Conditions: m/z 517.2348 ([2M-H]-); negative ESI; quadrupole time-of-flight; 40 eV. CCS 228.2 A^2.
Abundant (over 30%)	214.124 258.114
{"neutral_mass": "259.1208", "formula": "C15H17NO3", "fragments": "258.114 C15H16NO3-, 214.124 C14H16NO-", "smiles": "O=C(O)c1cccc(CNC(=O)C2CC2C2CC2)c1"}
